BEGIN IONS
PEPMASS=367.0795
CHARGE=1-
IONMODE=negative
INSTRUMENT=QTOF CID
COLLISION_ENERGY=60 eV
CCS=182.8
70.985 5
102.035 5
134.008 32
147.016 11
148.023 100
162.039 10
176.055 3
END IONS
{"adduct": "[M-H]-", "neutral_mass": "368.0864", "precursor_ion": "C16H19N2O4S2-", "fragments": "148.023 C8H6NS-, 147.016 C8H5NS-, 134.008 C7H4NS-", "formula": "C16H20N2O4S2", "rdbe": "8", "groups": "amide, sulfone, benzene ring, thiazole", "smiles": "CC(C(=O)NCC1CCCO1)S(=O)(=O)Cc1nc2ccccc2s1"}
